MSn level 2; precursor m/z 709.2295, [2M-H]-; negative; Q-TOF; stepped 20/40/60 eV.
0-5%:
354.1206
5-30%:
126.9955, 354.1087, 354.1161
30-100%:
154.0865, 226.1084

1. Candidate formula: C17H22ClNO5
2. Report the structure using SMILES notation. O=C(O)CCN(C(=O)CCOc1ccc(Cl)cc1)C1CCOCC1
